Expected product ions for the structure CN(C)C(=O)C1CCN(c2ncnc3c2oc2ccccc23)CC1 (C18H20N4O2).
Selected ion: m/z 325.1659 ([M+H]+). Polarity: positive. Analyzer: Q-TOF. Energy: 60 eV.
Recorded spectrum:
- dominant (> 30 %): 169.0404 [C10H5N2O+]; 170.0491 [C10H6N2O+]; 187.0523; 198.0674 [C11H8N3O+]; 224.0829 [C13H10N3O+]
- intermediate (5–30 %): 144.0454; 184.0639; 186.0669 [C10H8N3O+]; 197.0718 [C12H9N2O+]; 210.0680 [C12H8N3O+]; 212.0835 [C12H10N3O+]; 252.1140 [C15H14N3O+]
